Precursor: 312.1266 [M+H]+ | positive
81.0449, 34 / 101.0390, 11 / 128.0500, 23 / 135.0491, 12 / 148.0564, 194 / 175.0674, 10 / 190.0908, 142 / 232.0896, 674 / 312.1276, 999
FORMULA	C16H14FN5O
FRAGMENTS	232.0896 C12H11FN3O+, 190.0908 C11H11FN2+, 81.0449 C4H5N2+
SMILES	Cc1nccn1-c1ccc(CNC(=O)c2ncccn2)cc1F
INSTRUMENT	Bruker timsTOF Pro 2
COLLISION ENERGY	stepped 20/40/60 eV
CCS	178.4
